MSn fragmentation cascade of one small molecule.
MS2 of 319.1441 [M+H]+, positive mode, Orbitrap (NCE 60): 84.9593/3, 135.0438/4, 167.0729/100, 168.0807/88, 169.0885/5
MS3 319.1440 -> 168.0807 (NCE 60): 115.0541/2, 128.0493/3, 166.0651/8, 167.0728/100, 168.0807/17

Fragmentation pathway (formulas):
C20H19N2O2+ -(C8H9NO2)-> C12H10N+
Q: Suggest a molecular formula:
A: C20H18N2O2
Q: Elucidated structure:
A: c1(C(=O)NN(c2ccccc2)c2ccccc2)ccc(OC)cc1
